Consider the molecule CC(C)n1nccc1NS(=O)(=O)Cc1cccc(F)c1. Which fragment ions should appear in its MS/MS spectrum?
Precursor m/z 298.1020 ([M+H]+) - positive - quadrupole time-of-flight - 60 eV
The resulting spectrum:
{"peaks": {"82.0394": [8, "C3H4N3+"], "83.0286": 30, "83.0476": 5, "89.0382": [3, "C7H5+"], "96.0558": 2, "109.0449": [100, "C7H6F+"], "130.0073": [6, "C3H4N3OS+"]}}
